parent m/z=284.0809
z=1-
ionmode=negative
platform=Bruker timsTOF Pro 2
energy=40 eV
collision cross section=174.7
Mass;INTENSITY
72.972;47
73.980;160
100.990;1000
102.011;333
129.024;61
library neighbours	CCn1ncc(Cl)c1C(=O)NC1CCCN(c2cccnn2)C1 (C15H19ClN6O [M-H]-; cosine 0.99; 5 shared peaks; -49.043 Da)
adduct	[M-H]-
formula	C12H16ClN3O3
fragments	129.024 C5H6ClN2-; 100.990 C3H2ClN2-
smiles	CCn1ncc(Cl)c1C(=O)NC1(CC(=O)O)CCC1
